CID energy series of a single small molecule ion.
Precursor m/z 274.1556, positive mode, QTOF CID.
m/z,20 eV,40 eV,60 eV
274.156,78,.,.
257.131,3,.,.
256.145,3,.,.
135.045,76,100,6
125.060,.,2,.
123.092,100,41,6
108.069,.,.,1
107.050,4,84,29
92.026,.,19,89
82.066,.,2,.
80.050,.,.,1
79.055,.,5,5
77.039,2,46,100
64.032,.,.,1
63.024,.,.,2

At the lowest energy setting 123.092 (C7H11N2+) is the base peak; at the highest, 77.039 (C6H5+) is.
adduct	[M+H]+
fragments	135.045 C8H7O2+; 123.092 C7H11N2+; 107.050 C7H7O+; 77.039 C6H5+
formula	C15H19N3O2
smiles	C(=O)(NCCc1cc(C)n(C)n1)c1cccc(OC)c1
